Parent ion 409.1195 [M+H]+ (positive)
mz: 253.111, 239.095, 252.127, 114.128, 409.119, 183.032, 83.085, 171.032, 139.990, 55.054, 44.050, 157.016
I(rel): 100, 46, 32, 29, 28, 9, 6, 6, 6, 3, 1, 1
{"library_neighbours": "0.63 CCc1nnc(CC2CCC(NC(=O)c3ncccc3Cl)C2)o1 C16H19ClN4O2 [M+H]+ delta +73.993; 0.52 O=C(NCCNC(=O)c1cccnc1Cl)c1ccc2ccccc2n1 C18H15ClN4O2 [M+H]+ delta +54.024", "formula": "C19H22Cl2N4O2", "fragments": "253.111 C13H18ClN2O+; 252.127 C13H19ClN3+; 239.095 C12H16ClN2O+; 183.032 C8H8ClN2O+; 114.128 C7H16N+", "groups": "amide; pyridine; aryl chloride", "smiles": "CC(C)CC(CN(C)C(=O)c1ccncc1Cl)NC(=O)c1ccncc1Cl", "instrument": "Orbitrap ID-X", "collision_energy": "NCE 20%"}
